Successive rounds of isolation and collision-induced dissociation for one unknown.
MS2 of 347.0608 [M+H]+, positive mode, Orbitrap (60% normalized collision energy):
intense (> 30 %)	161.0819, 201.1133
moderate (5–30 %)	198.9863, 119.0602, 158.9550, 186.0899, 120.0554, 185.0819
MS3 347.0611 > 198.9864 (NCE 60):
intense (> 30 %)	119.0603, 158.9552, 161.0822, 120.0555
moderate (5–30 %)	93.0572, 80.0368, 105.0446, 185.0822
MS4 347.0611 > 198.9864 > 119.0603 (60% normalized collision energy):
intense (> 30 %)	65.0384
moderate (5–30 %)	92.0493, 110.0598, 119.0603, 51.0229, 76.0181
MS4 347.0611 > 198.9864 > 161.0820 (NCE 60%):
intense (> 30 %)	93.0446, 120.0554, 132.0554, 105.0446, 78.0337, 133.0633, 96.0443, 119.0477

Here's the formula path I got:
C14H16BrN6+ -(C7H8N4)-> C7H8BrN2+ -(BrH)-> C7H7N2+
Question: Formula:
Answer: C14H15BrN6
Question: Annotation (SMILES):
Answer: Cn1c(N2CC(Cn3cc(Br)cn3)C2)nc2cccnc21
